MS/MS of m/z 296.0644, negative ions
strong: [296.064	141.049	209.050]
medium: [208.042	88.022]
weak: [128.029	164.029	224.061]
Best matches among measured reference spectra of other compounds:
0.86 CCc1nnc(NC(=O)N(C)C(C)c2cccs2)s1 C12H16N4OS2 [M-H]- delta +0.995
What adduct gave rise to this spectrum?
[M-H]-
Identify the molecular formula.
C11H15N5OS2
Determine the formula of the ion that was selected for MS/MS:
C11H14N5OS2-
Which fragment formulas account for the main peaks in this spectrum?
141.049 C6H9N2S-; 128.029 C4H6N3S-
Assigned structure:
CCc1nnc(NC(=O)N(C)Cc2scnc2C)s1
Instrument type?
Bruker timsTOF Pro 2
Energy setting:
20 eV
CCS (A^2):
181.4
